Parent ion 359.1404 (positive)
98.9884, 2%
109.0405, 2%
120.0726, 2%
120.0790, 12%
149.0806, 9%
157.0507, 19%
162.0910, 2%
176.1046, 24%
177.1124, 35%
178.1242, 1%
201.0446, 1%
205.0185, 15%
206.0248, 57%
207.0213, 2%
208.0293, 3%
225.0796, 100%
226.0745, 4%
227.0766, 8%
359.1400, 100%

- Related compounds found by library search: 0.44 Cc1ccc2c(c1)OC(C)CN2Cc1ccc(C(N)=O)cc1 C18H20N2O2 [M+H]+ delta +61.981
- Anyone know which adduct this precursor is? [M+Na]+
- Calc. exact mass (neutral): 336.1508
- Possible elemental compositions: C25H20O (-0.7 ppm), C17H24N2O3S (+1.2 ppm), C14H26Cl2N4O (+8.4 ppm); 49 CHNOPSFCl formulas within 10 ppm
- Neutral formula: C17H24N2O3S
- Annotate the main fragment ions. 225.0796 C9H16NNaO2S+, 206.0248 C8H9NNaO2S+, 177.1124 C9H16NNaO+
- Hydrogen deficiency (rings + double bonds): 7
- Notes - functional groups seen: amide; benzene ring
- Can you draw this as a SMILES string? CC(C(=O)N1CCCCCC1)S(=O)Cc1cccc(C(N)=O)c1
- Instrument: Bruker timsTOF Pro 2
- CE: 20/40/60 eV combined
- Collision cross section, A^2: 179.5
